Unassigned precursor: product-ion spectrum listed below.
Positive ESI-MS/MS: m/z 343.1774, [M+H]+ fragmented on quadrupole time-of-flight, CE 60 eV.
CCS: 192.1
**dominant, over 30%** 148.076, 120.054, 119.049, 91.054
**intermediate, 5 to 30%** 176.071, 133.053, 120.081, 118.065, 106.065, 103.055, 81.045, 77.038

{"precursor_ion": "C18H23N4O3+", "fragments": "148.076 C9H10NO+; 119.049 C8H7O+; 91.054 C7H7+", "diagnostic_ions": "91.054 = benzyl/tropylium, 77.038 = phenyl", "formula": "C18H22N4O3", "rdbe": "10", "smiles": "CC(NC(=O)Cc1ccn(C(C)C)n1)c1ccc2c(c1)NC(=O)CO2", "name": "N-[1-(3-oxo-3,4-dihydro-2H-1,4-benzoxazin-6-yl)ethyl]-2-[1-(propan-2-yl)-1H-pyrazol-3-yl]acetamide"}
